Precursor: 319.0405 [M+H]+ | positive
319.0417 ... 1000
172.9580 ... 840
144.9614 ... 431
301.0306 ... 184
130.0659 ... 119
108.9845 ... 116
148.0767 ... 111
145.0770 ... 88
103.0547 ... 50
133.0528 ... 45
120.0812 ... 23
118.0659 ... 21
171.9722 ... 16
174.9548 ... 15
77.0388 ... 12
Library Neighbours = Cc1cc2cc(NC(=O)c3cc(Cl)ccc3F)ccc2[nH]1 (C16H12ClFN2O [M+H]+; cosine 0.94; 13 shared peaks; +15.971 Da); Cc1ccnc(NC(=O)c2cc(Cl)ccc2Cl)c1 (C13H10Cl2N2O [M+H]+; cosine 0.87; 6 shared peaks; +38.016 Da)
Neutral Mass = 318.0327
Formula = C16H12Cl2N2O
Fragments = 301.0306 C16H11Cl2N2+, 172.9580 C7H3Cl2O+, 145.0770 C9H9N2+, 144.9614 C6H3Cl2+, 130.0659 C9H8N+, 108.9845 C6H2Cl+
Neutral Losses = H2O (water) to 301.0306
Smiles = Cc1cc2cc(NC(=O)c3cc(Cl)ccc3Cl)ccc2[nH]1
Instrument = Bruker timsTOF Pro 2
Collision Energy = stepped 20/40/60 eV
Ccs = 172.8
